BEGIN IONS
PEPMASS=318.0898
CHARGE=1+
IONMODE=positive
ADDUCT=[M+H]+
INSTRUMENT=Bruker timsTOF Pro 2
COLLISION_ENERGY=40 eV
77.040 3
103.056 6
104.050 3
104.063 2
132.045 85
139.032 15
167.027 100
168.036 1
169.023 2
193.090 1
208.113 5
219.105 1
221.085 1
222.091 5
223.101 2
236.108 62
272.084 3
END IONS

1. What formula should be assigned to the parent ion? C17H17ClNO3+
2. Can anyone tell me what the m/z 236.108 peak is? C16H14NO+
3. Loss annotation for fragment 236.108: CH3ClO2
4. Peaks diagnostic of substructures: 77.040 = phenyl
5. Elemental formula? C17H16ClNO3
6. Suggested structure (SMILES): Cc1cc(Cl)c(C(=O)Nc2cccc(CC(=O)O)c2)cc1C
